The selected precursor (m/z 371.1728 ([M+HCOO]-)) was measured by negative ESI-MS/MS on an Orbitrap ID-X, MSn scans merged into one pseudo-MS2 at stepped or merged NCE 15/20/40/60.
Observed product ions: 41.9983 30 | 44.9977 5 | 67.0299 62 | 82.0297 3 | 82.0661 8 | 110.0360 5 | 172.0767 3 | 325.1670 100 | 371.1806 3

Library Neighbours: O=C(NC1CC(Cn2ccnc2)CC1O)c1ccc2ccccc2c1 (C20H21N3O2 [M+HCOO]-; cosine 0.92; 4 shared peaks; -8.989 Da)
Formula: C18H22N4O2
Precursor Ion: C19H23N4O4-
Fragments: 325.1670 C18H21N4O2-; 172.0767 C11H10NO-; 110.0360 C4H4N3O-; 82.0661 C5H8N-; 67.0299 C3H3N2-; 41.9983 CNO-
Neutral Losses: CH2O2 (formic acid from the adduct) to 325.1670
Diagnostic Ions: 41.9983 = cyanate
Name: rac-N-[(2R,3S)-6-oxo-2-phenylpiperidin-3-yl]-1-(propan-2-yl)-1H-pyrazole-5-carboxamide
Smiles: CC(C)n1nccc1C(=O)NC1CCC(=O)NC1c1ccccc1
